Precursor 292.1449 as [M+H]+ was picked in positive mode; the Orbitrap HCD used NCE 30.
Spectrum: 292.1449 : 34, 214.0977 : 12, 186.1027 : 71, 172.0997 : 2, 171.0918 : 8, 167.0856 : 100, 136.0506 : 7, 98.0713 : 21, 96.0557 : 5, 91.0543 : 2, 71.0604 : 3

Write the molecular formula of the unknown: C18H17N3O. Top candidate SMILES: Cn1cc(NC(=O)C(c2ccccc2)c2ccccc2)cn1.
